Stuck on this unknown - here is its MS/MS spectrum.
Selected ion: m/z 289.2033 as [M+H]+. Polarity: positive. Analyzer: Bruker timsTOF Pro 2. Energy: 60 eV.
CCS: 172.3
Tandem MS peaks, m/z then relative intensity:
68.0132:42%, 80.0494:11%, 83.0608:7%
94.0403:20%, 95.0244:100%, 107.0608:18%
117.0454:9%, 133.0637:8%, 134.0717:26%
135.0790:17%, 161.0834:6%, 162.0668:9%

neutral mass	288.1950
precursor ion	C16H25N4O+
fragments	162.0668 C8H8N3O+, 134.0717 C7H8N3+, 117.0454 C7H5N2+, 94.0403 C4H4N3+, 80.0494 C5H6N+
formula	C16H24N4O
rdbe	7
groups	amide; aniline nitrogen; pyrimidine
smiles	CC(C)C(C)N(C(=O)c1cnc(C2CC2)nc1N)C1CC1
